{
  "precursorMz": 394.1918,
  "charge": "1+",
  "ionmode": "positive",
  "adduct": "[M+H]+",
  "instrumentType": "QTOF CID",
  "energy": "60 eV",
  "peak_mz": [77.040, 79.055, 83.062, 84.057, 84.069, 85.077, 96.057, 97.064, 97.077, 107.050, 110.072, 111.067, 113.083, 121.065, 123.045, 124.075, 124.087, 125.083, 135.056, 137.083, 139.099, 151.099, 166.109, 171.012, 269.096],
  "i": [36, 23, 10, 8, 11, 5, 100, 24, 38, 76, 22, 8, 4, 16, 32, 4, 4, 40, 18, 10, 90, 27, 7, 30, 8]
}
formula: C18H27N5O3S
smiles: Cc1nc(CN2CCN(S(=O)(=O)c3ccc(OC(C)C)c(C)c3)CC2)n[nH]1
name: 1-[(5-methyl-1H-1,2,4-triazol-3-yl)methyl]-4-[3-methyl-4-(propan-2-yloxy)benzenesulfonyl]piperazine
